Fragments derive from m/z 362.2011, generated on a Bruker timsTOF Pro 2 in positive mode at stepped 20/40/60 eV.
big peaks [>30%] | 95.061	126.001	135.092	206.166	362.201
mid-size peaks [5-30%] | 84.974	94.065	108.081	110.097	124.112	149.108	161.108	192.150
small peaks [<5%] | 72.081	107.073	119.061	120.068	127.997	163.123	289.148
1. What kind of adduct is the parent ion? [M+H]+
2. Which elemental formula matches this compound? C18H27N5OS
3. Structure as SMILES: CCN1CCCC(CN(C)C(=O)c2csnc2C)C1c1cnn(C)c1
4. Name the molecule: N-{[(2R,3S)-1-ethyl-2-(1-methyl-1H-pyrazol-4-yl)piperidin-3-yl]methyl}-N,3-dimethyl-1,2-thiazole-4-carboxamide
